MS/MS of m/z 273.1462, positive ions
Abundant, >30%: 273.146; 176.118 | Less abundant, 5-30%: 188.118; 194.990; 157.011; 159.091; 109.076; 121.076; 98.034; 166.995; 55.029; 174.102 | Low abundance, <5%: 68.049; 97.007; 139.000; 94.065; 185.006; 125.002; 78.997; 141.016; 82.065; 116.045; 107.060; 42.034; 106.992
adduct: [M+H]+
neutral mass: 272.1386
candidate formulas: C13H16N6O (+1.3 ppm), C10H17FN6O2 (-2.9 ppm), C18H18F2 (+4.7 ppm), C11H21N4O2P (-4.7 ppm); 8 CHNOPSFCl formulas within 5 ppm
formula: C13H16N6O
fragments: 188.118 C11H14N3+; 176.118 C10H14N3+; 159.091 C10H11N2+
smiles: O=c1[nH]nc(CNc2nc(C3CC3)nc3c2CCC3)[nH]1
instrument: Orbitrap ID-X
collision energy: NCE 20/30/45/60 merged
